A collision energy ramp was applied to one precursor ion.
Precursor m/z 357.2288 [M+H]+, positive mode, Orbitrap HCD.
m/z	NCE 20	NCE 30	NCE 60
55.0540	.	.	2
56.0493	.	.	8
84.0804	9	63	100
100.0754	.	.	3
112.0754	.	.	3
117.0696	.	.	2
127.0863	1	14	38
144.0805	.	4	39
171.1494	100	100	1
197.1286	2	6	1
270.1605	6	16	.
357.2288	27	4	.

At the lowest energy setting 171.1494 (C9H19N2O+) is the base peak; at the highest, 84.0804 (C5H10N+) is.
Formula: C20H28N4O2
Smiles: O=C(NCCc1c[nH]c2ccccc12)N1CCCC1CN1CCOCC1
